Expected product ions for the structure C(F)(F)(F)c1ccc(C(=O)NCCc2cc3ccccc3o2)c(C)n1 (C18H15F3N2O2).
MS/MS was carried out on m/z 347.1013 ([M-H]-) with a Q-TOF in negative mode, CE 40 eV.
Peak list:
130.0423:4[C9H6O-] 131.0505:100[C9H7O-] 160.0380:63[C7H5F3N-] 185.0331:5[C8H4F3N2-]
CCS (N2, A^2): 183.7
